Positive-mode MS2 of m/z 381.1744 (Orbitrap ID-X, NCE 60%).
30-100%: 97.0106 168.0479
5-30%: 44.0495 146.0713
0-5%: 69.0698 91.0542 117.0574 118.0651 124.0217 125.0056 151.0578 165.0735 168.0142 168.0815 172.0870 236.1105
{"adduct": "[M+H]+", "neutral_mass": "380.1671", "precursor_ion": "C21H25N4OS+", "fragments": "168.0479 C8H10NOS+; 146.0713 C8H8N3+; 97.0106 C5H5S+", "formula": "C21H24N4OS", "rdbe": "12", "groups": "amide, pyridine, thiophene, pyrazole", "smiles": "O=C(Cc1cccs1)N(CCn1ccc(-c2ccncc2)n1)C1CCCC1"}
